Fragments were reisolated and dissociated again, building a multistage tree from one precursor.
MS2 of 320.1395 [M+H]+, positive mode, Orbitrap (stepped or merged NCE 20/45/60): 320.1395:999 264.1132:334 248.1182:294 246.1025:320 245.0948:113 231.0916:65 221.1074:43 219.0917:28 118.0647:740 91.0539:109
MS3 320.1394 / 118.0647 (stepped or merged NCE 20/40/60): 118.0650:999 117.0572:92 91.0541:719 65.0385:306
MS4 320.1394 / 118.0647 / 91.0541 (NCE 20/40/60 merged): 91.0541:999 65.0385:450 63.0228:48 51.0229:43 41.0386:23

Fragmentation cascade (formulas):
C19H18N3O2+, minus C11H10N2O2 gives C8H8N+, minus CHN gives C7H7+
Q: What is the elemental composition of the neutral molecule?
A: C19H17N3O2
Q: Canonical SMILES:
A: CCOC(=O)c1nc(N2CCc3ccccc32)c2ccccc2n1
Q: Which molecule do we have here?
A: ethyl 4-(2,3-dihydro-1H-indol-1-yl)quinazoline-2-carboxylate
